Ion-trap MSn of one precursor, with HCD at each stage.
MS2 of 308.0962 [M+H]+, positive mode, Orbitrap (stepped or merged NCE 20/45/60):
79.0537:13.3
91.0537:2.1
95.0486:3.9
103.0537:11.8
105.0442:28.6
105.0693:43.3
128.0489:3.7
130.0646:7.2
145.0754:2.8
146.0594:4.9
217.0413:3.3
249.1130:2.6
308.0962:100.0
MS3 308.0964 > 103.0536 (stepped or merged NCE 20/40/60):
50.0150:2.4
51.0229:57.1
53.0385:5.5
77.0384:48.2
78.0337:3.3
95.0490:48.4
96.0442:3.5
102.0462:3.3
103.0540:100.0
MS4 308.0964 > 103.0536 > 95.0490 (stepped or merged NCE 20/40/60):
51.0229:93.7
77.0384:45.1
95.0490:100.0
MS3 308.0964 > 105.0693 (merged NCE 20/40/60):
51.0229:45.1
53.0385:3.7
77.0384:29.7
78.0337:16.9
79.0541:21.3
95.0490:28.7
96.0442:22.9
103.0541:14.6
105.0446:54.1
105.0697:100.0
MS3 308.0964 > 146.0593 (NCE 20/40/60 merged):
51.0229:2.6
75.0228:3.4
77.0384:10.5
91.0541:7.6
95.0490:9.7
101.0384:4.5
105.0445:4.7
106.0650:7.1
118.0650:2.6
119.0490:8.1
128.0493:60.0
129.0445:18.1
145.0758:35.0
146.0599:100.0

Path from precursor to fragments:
C16H14N5S+ -(C8H7N5S)-> C8H7+
C16H14N5S+ -(C8H5N5S)-> C8H9+
Top-ranked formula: C16H13N5S. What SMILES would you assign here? c1ccc(CCc2nn3c(-c4ccccn4)nnc3s2)cc1.
